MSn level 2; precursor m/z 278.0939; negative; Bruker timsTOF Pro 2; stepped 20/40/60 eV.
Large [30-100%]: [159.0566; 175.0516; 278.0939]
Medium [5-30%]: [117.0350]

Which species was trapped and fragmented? [M-H]-
Formula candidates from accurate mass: C10H18ClF4NO (-0.5 ppm), C16H13N3O2 (+1.4 ppm), C13H14FN3O3 (-2.7 ppm), C12H19ClFNO3 (-9.2 ppm); 25 CHNOPSFCl formulas within 10 ppm
Neutral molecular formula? C16H13N3O2
Which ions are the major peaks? 117.0350 C8H5O-
Best-matching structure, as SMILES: O=C(Cc1ccccc1)Nc1nonc1-c1ccccc1
